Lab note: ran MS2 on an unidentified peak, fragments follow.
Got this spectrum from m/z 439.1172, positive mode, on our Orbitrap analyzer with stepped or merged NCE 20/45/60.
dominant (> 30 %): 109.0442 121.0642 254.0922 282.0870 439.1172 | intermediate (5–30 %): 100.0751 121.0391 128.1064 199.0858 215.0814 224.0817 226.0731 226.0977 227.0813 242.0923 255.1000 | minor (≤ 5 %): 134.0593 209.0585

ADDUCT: [M+H]+
FORMULA: C22H19ClN4O4
SMILES: COc1ccc(-c2cc3c(=O)n(CC(=O)Nc4cc(Cl)ccc4OC)ccn3n2)cc1
